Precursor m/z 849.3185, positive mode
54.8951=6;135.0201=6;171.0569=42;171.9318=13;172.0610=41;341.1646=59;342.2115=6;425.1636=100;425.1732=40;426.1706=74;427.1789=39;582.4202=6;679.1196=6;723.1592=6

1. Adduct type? [2M+H]+
2. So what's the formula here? C22H24N4O3S
3. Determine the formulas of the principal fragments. 171.0569 C10H7N2O+
4. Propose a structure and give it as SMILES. O=C(NCC1CCN(S(=O)(=O)c2ccccc2)CC1)c1ccnn1-c1ccccc1
5. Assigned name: N-{[1-(benzenesulfonyl)piperidin-4-yl]methyl}-1-phenyl-1H-pyrazole-5-carboxamide
6. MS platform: Bruker timsTOF Pro 2
7. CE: 60 eV
8. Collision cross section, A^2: 265.4
